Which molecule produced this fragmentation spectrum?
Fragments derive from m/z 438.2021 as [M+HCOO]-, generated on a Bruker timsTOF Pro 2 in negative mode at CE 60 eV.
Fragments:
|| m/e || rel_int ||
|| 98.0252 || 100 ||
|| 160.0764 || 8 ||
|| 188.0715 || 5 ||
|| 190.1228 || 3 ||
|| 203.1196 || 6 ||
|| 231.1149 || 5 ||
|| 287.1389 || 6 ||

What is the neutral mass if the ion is [M+HCOO]-? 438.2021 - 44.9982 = 393.2039 Da.
Mass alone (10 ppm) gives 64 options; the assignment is C23H27N3O3, error -3.4 ppm, RDBE 12.
Formulas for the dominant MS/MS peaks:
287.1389 C16H19N2O3-, loss of C8H9NO2
231.1149 C13H15N2O2-, loss of C11H13NO3
203.1196 C12H15N2O-, loss of C12H13NO4
190.1228 C12H16NO-, loss of C12H12N2O4
188.0715 C11H10NO2-, loss of C13H18N2O3
160.0764 C10H10NO-, loss of C14H18N2O4
98.0252 C4H4NO2-, loss of C20H24N2O3
Formula C23H27N3O3 - structure CCC(C)NC(=O)c1cccc(CNC(=O)C2CC(=O)N(c3ccccc3)C2)c1.
